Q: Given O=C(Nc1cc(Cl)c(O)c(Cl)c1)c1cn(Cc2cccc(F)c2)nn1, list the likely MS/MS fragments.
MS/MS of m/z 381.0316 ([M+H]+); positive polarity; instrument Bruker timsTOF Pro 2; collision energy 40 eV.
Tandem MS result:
m=189.9614 i=2 / m=149.0378 i=2 / m=148.0638 i=2 / m=148.0570 i=7 / m=118.0669 i=3 / m=118.0631 i=3 / m=109.0455 i=100 "C7H6F+" / m=83.0290 i=2
Collision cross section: 185.5
